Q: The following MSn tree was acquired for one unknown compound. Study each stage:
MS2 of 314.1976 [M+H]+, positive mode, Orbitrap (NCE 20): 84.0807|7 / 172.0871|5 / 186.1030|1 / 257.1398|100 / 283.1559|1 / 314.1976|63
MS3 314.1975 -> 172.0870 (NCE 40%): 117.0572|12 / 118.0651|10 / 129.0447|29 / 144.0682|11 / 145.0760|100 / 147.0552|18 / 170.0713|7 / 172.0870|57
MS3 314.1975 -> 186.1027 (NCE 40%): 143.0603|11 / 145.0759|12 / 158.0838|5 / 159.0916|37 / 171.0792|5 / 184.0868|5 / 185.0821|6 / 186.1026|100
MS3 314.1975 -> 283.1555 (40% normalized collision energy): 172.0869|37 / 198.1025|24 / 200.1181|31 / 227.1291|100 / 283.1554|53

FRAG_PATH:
C17H24N5O+ -(C7H14N2O)-> C10H10N3+
C17H24N5O+ -(C6H12N2O)-> C11H12N3+
C17H24N5O+ -(CH5N)-> C16H19N4O+
formula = C17H23N5O
smiles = CN1CCN(c2nc3ccccc3nc2N2CCOCC2)CC1
name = 2-(4-methylpiperazin-1-yl)-3-(morpholin-4-yl)quinoxaline
